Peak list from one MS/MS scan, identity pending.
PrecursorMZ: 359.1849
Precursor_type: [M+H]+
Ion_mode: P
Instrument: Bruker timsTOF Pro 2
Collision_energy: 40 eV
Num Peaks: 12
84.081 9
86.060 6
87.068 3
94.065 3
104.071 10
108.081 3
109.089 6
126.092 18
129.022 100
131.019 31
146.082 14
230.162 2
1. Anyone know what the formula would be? C16H27ClN4O3
2. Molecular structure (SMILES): c1nn(C)c(CN2CC(COCC(=O)N(C)C)OC(C)(C)C2)c1Cl
